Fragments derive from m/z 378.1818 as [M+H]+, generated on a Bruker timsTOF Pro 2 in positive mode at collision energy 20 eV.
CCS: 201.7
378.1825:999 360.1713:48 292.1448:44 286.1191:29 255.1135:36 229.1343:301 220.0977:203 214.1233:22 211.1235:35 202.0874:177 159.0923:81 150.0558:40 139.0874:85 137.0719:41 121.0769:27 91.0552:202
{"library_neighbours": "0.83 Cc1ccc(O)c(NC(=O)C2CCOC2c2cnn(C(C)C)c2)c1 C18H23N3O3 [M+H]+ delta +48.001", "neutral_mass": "377.1739", "candidate_formulas": "C22H23N3O3 (+1.5 ppm), C17H23F4N3O2 (+5.0 ppm), C15H28FN5OS2 (+6.9 ppm); 75 CHNOPSFCl formulas within 10 ppm", "formula": "C22H23N3O3", "fragments": "360.1713 C22H22N3O2+, 292.1448 C18H18N3O+, 229.1343 C14H17N2O+, 220.0977 C12H14NO3+, 202.0874 C12H12NO2+, 159.0923 C10H11N2+, 139.0874 C7H11N2O+, 91.0552 C7H7+", "smiles": "Cc1ccc(NC(=O)C2CCOC2c2cnn(Cc3ccccc3)c2)c(O)c1"}
